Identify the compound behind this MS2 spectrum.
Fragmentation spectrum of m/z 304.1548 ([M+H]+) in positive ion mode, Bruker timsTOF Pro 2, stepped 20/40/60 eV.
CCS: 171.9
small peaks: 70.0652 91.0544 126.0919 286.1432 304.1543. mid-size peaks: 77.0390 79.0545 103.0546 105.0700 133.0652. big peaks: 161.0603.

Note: [M+H]+ assumed; M = 304.1548 - 1.0073 = 303.1475 Da.
Mass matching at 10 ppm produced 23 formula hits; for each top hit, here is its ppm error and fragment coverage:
C8H23FN5O4P +1.2 ppm, 68%
C17H21NO4 +1.5 ppm, 100%
C8H20F3N7S +7.3 ppm, 57%
Consensus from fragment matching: C17H21NO4 (+1.5 ppm error, RDBE 8).
Fragment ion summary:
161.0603 C10H9O2+, loss of C7H13NO2
133.0652 C9H9O+, loss of C8H13NO3
126.0919 C7H12NO+, loss of C10H10O3
105.0700 C8H9+, loss of C9H13NO4
103.0546 C8H7+, loss of C9H15NO4
79.0545 C6H7+, loss of C11H15NO4
77.0390 C6H5+, loss of C11H17NO4; phenyl
With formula C17H21NO4, the structure that explains the spectrum is CC(CN(C(=O)c1ccc2c(c1)CCOC2)C1CC1)C(=O)O.
